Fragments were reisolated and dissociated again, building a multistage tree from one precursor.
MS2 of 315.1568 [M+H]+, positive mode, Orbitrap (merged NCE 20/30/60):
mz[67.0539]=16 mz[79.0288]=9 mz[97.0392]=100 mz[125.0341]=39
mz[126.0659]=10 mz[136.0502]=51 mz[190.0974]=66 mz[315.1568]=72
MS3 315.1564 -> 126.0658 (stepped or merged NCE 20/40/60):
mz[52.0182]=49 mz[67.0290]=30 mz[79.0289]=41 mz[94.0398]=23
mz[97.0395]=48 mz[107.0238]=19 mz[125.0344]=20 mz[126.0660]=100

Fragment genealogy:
C15H19N6O2+ -(C10H11N3O)-> C5H8N3O+
Q: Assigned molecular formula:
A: C15H18N6O2
Q: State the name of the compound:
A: 3-METHOXY-N-[1-(PYRAZINE-2-CARBONYL)PIPERIDIN-4-YL]PYRAZIN-2-AMINE
Q: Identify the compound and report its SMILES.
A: COc1nccnc1NC1CCN(C(=O)c2cnccn2)CC1
